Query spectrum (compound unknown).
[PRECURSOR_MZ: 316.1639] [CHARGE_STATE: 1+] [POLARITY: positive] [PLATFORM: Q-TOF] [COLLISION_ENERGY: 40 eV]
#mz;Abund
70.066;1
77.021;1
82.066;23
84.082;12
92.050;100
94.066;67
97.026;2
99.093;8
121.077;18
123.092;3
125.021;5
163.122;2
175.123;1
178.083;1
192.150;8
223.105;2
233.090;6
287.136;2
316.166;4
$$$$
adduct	[M+H]+
formula	C15H20F3N3O
name	4,4,4-trifluoro-N-[(pyridin-3-yl)methyl]-N-[(pyrrolidin-3-yl)methyl]butanamide
smiles	O=C(CCC(F)(F)F)N(Cc1cccnc1)CC1CCNC1
